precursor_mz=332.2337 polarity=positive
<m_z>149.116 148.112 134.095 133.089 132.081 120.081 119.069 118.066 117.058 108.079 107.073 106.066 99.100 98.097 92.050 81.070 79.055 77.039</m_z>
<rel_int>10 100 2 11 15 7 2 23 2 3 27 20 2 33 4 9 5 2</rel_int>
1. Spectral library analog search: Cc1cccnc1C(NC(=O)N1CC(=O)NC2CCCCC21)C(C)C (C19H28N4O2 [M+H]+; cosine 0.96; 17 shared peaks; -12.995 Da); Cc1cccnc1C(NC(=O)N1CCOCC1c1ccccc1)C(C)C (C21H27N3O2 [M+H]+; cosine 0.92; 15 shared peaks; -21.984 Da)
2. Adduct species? [M+H]+
3. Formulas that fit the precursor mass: C19H29N3O2 (+1.3 ppm), C9H27F2N9O2 (+2.6 ppm), C14H30ClN7 (+3.9 ppm), C17H28F3N3 (+8.7 ppm), C16H33N3O2S (-8.8 ppm); 13 CHNOPSFCl formulas within 10 ppm
4. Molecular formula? C19H29N3O2
5. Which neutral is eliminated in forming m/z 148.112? C9H16N2O2
6. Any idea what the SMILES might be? CC(=O)NC(CC1CCC1)C(=O)NCC(C)(C)c1ncccc1C
7. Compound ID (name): (2R)-3-cyclobutyl-2-acetamido-N-[2-methyl-2-(3-methylpyridin-2-yl)propyl]propanamide
8. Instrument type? Bruker timsTOF Pro 2
9. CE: 60 eV
10. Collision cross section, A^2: 182.2
